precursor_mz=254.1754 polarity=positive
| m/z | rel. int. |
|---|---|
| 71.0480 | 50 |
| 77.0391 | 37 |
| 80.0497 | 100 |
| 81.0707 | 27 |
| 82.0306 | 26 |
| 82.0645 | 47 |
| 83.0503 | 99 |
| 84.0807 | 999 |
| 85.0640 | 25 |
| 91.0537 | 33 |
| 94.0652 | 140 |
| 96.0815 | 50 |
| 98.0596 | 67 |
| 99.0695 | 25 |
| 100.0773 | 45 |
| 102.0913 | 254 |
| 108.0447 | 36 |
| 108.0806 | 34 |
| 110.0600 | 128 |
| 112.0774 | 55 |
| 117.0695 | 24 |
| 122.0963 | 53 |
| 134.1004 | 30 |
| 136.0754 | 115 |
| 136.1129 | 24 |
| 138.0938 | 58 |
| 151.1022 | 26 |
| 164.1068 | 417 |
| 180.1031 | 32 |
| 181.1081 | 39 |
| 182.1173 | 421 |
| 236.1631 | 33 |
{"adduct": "[M+H]+", "formula": "C14H23NO3", "fragments": "182.1173 C10H16NO2+, 164.1068 C10H14NO+, 136.0754 C8H10NO+, 110.0600 C6H8NO+, 102.0913 C5H12NO+, 94.0652 C6H8N+, 84.0807 C5H10N+, 80.0497 C5H6N+", "name": "1-[3-(cyclopropylmethoxy)piperidine-1-carbonyl]cyclobutan-1-ol", "smiles": "O=C(N1CCCC(OCC2CC2)C1)C1(O)CCC1", "instrument": "Bruker timsTOF Pro 2", "collision_energy": "40 eV", "ccs": "155.7"}
